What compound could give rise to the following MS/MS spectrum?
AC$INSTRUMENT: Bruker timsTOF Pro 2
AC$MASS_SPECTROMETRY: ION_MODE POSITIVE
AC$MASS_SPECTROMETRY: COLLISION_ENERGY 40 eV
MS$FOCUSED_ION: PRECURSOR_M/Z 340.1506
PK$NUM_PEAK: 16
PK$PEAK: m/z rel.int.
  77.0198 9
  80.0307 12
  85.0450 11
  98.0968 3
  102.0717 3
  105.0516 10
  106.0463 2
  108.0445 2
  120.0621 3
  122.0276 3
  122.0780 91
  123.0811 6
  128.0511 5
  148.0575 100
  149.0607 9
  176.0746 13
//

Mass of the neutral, [M+H]+ basis: 340.1506 - 1.0073 = 339.1433 Da
Formula: C13H23F2N3O3S, +1.5 ppm, RDBE 3 (one of 49 candidates at 10 ppm).
So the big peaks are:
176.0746 C7H14NO2S+, loss of C6H10F2N2O
148.0575 C6H8F2NO+, loss of C7H16N2O2S
128.0511 C6H7FNO+, loss of C7H17FN2O2S
122.0780 C5H10F2N+, loss of C8H14N2O3S
122.0276 C3H8NO2S+, loss of C10H16F2N2O
105.0516 C5H7F2+, loss of C8H17N3O3S
85.0450 C5H6F+, loss of C8H18FN3O3S
80.0307 C2H4F2N+, loss of C11H20N2O3S
77.0198 C3H3F2+, loss of C10H21N3O3S
Parts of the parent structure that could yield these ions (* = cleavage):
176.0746 *CC1CCN(S(C)(=O)=O)CC1
148.0575 *C(=O)N1CCCC1C(F)F
122.0780 *N1CCCC1C(F)F
105.0516 *CCCC(*)C(F)F
Formula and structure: C13H23F2N3O3S; C1CN(S(C)(=O)=O)CCC1CNC(=O)N1CCCC1C(F)F
